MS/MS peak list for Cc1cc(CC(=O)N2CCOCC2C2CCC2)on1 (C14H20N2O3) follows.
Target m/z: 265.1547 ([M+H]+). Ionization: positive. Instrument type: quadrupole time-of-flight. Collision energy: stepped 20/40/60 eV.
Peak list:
1) 74.061 ... 3
2) 77.039 ... 3
3) 79.055 ... 9
4) 81.071 ... 19
5) 82.030 ... 53
6) 86.061 ... 14
7) 96.045 ... 16
8) 98.061 ... 19
9) 123.056 ... 2
10) 124.040 ... 15
11) 126.055 ... 5
12) 142.123 ... 9
13) 167.082 ... 100
14) 168.079 ... 8
15) 185.093 ... 26
16) 265.156 ... 36
